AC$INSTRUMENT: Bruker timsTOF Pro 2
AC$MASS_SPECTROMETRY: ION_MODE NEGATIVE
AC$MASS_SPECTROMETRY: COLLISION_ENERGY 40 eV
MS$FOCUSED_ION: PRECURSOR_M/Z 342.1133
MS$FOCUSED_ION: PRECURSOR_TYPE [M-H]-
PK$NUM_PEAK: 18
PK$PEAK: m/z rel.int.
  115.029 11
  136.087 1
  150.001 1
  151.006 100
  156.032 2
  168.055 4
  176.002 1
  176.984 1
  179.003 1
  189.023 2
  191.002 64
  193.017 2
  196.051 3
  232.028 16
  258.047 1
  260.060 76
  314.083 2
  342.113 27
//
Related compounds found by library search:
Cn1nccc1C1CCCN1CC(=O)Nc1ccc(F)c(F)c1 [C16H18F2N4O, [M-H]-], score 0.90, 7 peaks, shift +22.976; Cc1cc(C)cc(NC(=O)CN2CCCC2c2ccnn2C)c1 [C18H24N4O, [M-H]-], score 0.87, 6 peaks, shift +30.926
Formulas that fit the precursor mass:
C17H18ClN5O (+1.7 ppm), C14H18FN3O6 (+7.6 ppm), C14H28Cl2NO2P (-8.4 ppm), C11H25N3O5S2 (-8.7 ppm), C23H15F2N (+9.7 ppm); 68 CHNOPSFCl formulas within 10 ppm
Which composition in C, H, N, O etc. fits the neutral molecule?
C17H18ClN5O
What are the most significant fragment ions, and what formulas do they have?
260.060 C13H11ClN3O-; 232.028 C11H7ClN3O-; 191.002 C9H4ClN2O-; 151.006 C7H4ClN2-; 115.029 C7H3N2-
Which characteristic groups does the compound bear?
amide, tertiary amine, nitrile, benzene ring, pyrrolidine, pyrazole, aryl chloride
Connectivity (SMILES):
Cn1nccc1C1CCCN1CC(=O)Nc1ccc(C#N)c(Cl)c1
